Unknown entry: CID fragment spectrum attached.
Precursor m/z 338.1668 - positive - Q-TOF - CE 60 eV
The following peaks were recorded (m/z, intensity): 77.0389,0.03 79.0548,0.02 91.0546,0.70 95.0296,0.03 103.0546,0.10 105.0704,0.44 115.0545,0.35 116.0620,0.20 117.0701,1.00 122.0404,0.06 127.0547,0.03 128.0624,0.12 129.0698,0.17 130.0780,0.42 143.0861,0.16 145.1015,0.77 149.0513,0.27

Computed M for [M+H]+: 338.1668 - 1.0073 = 337.1595
Accurate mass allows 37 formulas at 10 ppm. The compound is C20H20FN3O (+1.4 ppm, 12 rings plus double bonds).
How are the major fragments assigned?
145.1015 C11H13+, loss of C9H8FN3O
117.0701 C9H9+, loss of C11H12FN3O
115.0545 C9H7+, loss of C11H14FN3O
105.0704 C8H9+, loss of C12H12FN3O
91.0546 C7H7+, loss of C13H14FN3O; benzyl/tropylium
Candidate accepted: Fc1ccc2[nH]c(CNC(=O)C3(C)CCc4ccccc4C3)nc2c1, C20H20FN3O.
